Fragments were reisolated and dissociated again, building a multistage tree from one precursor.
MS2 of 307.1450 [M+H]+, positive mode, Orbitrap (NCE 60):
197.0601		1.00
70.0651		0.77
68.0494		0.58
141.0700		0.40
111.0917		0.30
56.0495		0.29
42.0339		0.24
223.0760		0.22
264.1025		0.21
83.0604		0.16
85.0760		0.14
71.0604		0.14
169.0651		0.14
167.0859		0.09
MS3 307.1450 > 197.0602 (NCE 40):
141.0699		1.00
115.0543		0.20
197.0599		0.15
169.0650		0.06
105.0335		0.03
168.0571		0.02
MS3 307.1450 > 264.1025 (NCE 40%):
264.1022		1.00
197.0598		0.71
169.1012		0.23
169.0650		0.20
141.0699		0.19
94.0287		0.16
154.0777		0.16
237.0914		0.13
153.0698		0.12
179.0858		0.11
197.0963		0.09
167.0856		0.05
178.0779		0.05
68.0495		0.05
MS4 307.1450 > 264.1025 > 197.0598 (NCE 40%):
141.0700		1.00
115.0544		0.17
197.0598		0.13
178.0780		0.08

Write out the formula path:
C19H19N2O2+ -(C6H10N2)-> C13H9O2+
C19H19N2O2+ -(C2H5N)-> C17H14NO2+ -(C4H5N)-> C13H9O2+
Formula	C19H18N2O2
Class	Organoheterocyclic compounds > Diazinanes > Piperazines
Smiles	O=c1cc(N2CCNCC2)oc2c(-c3ccccc3)cccc12
